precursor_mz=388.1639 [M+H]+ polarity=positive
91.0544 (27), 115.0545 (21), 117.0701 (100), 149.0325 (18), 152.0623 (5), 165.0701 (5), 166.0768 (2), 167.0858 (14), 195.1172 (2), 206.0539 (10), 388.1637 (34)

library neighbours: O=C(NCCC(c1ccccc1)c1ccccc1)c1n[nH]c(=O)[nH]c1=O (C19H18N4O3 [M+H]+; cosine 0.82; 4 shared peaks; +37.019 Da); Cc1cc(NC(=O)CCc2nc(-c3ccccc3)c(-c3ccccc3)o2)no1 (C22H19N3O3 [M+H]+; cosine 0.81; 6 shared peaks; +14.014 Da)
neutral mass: 387.1558
candidate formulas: C21H20F3N3O (+2.0 ppm), C15H31ClFN3OS2 (-3.8 ppm), C13H22FN9O2S (-9.0 ppm); 95 CHNOPSFCl formulas within 10 ppm
formula: C21H20F3N3O
rdbe: 12
groups: amide; benzene ring; pyrazole; trifluoromethyl
smiles: O=C(Cn1ccc(C(F)(F)F)n1)NCCC(c1ccccc1)c1ccccc1
instrument: Bruker timsTOF Pro 2
collision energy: 20/40/60 eV combined
ccs: 191.4
